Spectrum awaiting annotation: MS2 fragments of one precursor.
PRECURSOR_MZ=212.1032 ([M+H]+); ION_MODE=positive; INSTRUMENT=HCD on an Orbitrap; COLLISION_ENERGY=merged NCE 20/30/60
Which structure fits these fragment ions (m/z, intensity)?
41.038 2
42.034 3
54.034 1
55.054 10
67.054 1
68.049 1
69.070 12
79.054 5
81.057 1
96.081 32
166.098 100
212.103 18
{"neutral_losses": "CH2O2 (formic acid (or H2O + CO)) to 166.098", "formula": "C9H13N3O3", "smiles": "O=C(O)Cn1nc2n(c1=O)CCCCC2"}
